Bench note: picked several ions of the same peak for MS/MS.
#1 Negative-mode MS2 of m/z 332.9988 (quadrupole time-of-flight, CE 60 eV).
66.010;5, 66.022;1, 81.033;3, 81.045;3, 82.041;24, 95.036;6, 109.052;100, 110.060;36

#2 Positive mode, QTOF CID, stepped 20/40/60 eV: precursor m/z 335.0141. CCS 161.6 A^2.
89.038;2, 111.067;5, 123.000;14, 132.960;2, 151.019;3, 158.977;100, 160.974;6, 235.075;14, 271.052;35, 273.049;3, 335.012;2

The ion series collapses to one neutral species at 334.0061 from 332.9988 as [M-H]-; 334.0068 from 335.0141 as [M+H]+.
What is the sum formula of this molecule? C11H12Cl2N4O2S
Label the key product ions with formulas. from the [M-H]- precursor, 109.052 C4H5N4-; 95.036 C3H3N4-; 82.041 C3H4N3-; 81.045 C4H5N2-
Give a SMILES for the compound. Cc1nc(NS(=O)(=O)Cc2c(Cl)cccc2Cl)n(C)n1
